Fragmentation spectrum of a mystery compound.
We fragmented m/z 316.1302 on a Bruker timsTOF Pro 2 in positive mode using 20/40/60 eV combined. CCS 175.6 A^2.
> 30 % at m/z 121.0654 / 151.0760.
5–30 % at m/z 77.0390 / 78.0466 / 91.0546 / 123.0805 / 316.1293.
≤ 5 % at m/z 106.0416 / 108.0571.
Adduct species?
[M+H]+
Exact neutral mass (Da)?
315.1219
Ion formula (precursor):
C16H18N3O4+
Which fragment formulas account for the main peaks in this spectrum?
151.0760 C9H11O2+; 123.0805 C8H11O+; 121.0654 C8H9O+; 91.0546 C7H7+; 77.0390 C6H5+
The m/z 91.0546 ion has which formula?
C7H7+
If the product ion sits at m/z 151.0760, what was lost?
C7H7N3O2
Key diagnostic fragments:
91.0546 = benzyl/tropylium; 77.0390 = phenyl
What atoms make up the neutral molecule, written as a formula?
C16H17N3O4
Count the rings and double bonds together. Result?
10
Anyone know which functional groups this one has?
methoxy; aniline nitrogen; benzene ring; furan
Inferred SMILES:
COc1ccc(OC)c(CNc2nnc(-c3ccoc3C)o2)c1
